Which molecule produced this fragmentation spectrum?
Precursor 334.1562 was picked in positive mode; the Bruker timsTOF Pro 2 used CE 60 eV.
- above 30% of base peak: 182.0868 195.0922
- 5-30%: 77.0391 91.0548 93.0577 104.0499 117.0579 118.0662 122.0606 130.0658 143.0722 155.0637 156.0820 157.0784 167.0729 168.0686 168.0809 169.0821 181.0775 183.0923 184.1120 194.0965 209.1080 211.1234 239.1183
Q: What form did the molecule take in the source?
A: [M+H]+
Q: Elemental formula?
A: C20H19N3O2
Q: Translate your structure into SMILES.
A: c1cncc(OC(=O)c2nn(-c3ccccc3)c3c2CCCCC3)c1
